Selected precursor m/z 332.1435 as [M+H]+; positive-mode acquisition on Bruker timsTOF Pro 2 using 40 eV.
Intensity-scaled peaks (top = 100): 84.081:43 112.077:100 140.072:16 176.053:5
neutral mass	331.1354
precursor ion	C17H22N3O2S+
fragments	176.053 C10H10NS+, 140.072 C7H10NO2+, 112.077 C6H10NO+, 84.081 C5H10N+
diagnostic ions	84.081 = tetrahydropyridinium (piperidine type)
formula	C17H21N3O2S
rdbe	9
groups	amide; lactam; benzene ring; thiazole
smiles	O=C(CN1CCCCC1=O)NCCCc1nc2ccccc2s1
